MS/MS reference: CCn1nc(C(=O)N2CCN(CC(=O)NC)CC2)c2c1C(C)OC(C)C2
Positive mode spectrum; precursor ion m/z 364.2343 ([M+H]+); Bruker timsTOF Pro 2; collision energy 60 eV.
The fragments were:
67.0178; 13% C4H3O+
77.0385; 8%
80.0495; 5% C5H6N+
135.0558; 100% C7H7N2O+
162.1028; 3% C9H12N3+
163.0874; 96% C9H11N2O+
179.0824; 3% C9H11N2O2+
206.1293; 4% C11H16N3O+
207.0764; 2%
207.1134; 27% C11H15N2O2+
